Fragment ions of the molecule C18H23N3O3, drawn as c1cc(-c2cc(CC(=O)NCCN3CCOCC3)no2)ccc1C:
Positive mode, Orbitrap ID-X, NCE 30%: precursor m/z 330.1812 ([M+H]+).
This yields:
Dominant (above 30% of base peak): m/z 243.113
Intermediate (5-30%): m/z 330.181; 131.118; 123.055
Minor (below 5%): m/z 114.091; 200.071
